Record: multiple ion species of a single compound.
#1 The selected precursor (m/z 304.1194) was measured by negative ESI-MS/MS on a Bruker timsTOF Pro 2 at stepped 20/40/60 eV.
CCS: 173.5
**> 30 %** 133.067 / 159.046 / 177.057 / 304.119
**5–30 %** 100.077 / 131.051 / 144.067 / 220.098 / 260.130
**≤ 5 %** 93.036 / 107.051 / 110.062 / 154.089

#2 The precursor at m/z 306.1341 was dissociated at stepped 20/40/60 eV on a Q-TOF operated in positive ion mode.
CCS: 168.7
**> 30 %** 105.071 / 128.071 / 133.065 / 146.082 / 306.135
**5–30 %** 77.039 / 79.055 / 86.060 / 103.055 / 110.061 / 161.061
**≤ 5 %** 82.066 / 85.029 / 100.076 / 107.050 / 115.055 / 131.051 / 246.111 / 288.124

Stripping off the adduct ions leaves 305.1267 from 304.1194 as [M-H]-; 305.1268 from 306.1341 as [M+H]+.
Q: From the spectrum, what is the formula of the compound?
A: C16H19NO5
Q: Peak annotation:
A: from the [M-H]- precursor, 260.130 C15H18NO3-; 177.057 C10H9O3-; 159.046 C10H7O2-; 144.067 C6H10NO3-; 133.067 C9H9O-
Q: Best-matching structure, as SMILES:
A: O=C(O)CC1CN(C(=O)C2COc3ccccc3C2)CCO1
Q: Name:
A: 2-[4-(3,4-dihydro-2H-1-benzopyran-3-carbonyl)morpholin-2-yl]acetic acid
